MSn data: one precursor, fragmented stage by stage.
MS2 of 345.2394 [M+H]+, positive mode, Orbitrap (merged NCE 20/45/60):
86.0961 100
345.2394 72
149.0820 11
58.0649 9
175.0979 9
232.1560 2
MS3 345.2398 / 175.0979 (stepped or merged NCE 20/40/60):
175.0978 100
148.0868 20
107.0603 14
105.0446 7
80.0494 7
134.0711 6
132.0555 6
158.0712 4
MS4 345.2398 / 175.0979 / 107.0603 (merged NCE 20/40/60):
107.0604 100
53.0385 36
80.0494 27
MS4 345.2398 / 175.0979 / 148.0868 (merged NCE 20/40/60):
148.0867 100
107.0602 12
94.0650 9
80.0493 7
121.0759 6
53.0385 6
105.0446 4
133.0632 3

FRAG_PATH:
C18H29N6O+, minus C9H18N2O gives C9H11N4+, minus C3H4N2 gives C6H7N2+
C18H29N6O+, minus C9H18N2O gives C9H11N4+, minus CHN gives C8H10N3+
Formula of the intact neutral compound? C18H28N6O. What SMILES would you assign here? CCN(CC)CC(=O)NCC1CC(Nc2ncnc3cc(C)[nH]c23)C1.
